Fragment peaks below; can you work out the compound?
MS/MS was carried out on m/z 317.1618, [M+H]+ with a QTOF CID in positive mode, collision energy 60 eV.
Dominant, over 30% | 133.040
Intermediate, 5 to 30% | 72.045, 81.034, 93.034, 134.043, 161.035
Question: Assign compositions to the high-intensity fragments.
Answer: 161.035 C8H5N2O2+; 133.040 C7H5N2O+; 93.034 C6H5O+; 81.034 C5H5O+; 72.045 C3H6NO+
Question: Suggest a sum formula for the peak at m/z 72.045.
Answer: C3H6NO+
Question: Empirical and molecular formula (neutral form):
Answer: C16H20N4O3
Question: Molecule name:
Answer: 4-[3-(4-hydroxyphenyl)-1,2,4-oxadiazol-5-yl]-N,N-dimethylpiperidine-1-carboxamide
Question: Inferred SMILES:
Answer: CN(C)C(=O)N1CCC(c2nc(-c3ccc(O)cc3)no2)CC1
